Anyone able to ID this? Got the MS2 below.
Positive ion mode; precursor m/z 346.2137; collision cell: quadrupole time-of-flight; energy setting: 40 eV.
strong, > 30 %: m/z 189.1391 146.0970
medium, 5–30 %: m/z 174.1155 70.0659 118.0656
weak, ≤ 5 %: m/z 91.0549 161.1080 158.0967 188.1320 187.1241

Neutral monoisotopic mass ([M+H]+): 346.2137 - 1.0073 = 345.2064 Da
Accurate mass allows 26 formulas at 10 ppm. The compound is C19H27N3O3 (+3.4 ppm, 8 rings plus double bonds).
Given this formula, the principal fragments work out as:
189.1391 C12H17N2+, loss of C7H11NO3
174.1155 C11H14N2+, loss of C8H14NO3
146.0970 C10H12N+, loss of C9H16N2O3
118.0656 C8H8N+, loss of C11H20N2O3
70.0659 C4H8N+, loss of C15H20N2O3; pyrrolinium (proline/pyrrolidine immonium)
For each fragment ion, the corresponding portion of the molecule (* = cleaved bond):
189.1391 *CN1CCN(c2cccc(C)c2)CC1
174.1155 *N1CCN(c2cccc(C)c2)CC1
70.0659 *C1CCCN1*
Record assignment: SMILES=Cc1cccc(N2CCN(CCC(=O)N3CCCC3C(=O)O)CC2)c1; formula=C19H27N3O3
